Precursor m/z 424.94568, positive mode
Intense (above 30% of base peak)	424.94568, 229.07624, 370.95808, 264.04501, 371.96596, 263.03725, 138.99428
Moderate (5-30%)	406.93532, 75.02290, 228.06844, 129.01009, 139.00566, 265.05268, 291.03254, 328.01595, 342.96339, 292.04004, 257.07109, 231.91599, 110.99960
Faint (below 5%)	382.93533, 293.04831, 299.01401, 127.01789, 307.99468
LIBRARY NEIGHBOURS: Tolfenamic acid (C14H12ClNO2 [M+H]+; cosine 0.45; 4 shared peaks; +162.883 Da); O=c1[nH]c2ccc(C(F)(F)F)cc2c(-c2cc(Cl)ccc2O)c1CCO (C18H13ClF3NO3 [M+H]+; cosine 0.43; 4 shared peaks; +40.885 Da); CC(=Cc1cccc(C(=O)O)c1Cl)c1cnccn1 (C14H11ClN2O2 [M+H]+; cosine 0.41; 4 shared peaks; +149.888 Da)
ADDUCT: [M+H]+
FORMULA: C17H11BrCl2N2O2
PRECURSOR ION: C17H12BrCl2N2O2+
FRAGMENTS: 406.93532 C17H10BrCl2N2O+, 371.96596 C17H10BrClN2O+, 370.95808 C17H9BrClN2O+, 291.03254 C17H8ClN2O+, 265.05268 C16H10ClN2+, 264.04501 C16H9ClN2+, 263.03725 C16H8ClN2+, 75.02290 C6H3+
SMILES: CC(=O)c1c(Nc2ccc(Cl)cc2)[nH]c2c(Br)ccc(Cl)c2c1=O
INSTRUMENT: Orbitrap ID-X, MSn scans merged into one pseudo-MS2
COLLISION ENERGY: NCE 20/40/45/60 merged
